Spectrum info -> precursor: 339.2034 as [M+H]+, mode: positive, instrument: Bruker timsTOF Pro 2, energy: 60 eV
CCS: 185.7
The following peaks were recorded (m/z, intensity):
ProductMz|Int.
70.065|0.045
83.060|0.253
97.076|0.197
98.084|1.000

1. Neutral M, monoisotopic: 338.1954
2. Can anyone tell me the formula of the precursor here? C16H27N4O4+
3. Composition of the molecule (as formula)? C16H26N4O4
4. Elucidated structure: CC(C)(C)c1nc(CN2CCN(C3(C(=O)O)CCOC3)CC2)no1
5. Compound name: 3-{4-[(5-tert-butyl-1,2,4-oxadiazol-3-yl)methyl]piperazin-1-yl}oxolane-3-carboxylic acid
